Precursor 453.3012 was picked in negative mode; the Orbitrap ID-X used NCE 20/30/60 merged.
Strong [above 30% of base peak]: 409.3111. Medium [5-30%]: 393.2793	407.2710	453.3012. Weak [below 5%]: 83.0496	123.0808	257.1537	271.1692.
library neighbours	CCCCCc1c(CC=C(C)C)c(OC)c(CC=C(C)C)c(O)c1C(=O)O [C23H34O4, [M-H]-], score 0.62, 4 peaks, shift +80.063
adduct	[M-H]-
candidate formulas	C29H42O4 (+0.4 ppm), C27H44F2OS (+0.8 ppm), C22H39F5N4 (-2.2 ppm); 28 CHNOPSFCl formulas within 5 ppm
formula	C29H42O4
fragments	409.3111 C28H41O2-, 393.2793 C27H37O2-, 271.1692 C18H23O2-, 257.1537 C17H21O2-, 83.0496 C5H7O-
neutral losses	CO2 (carbon dioxide) to 409.3111
class	Lipids and lipid-like molecules / Steroids and steroid derivatives
name	Antcin A
smiles	C(=O)(O)C(C)C(=C)CCC(C)C1CCC2C3=C(C(=O)CC21C)C1(C)CCC(=O)C(C)C1CC3
main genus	Taiwanofungus
